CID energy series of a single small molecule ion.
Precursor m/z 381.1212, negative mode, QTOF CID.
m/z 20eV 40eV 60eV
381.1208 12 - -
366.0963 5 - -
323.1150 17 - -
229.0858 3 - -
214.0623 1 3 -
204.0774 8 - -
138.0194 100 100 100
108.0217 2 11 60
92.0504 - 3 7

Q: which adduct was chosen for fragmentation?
[M-H]-
Interpreted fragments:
323.1150 C17H15N4O3-; 138.0194 C6H4NO3-
State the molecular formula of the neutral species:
C19H18N4O5
Annotation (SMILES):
Cc1c(NC(=O)COc2ccc([N+](=O)[O-])cc2)c(=O)n(-c2ccccc2)n1C
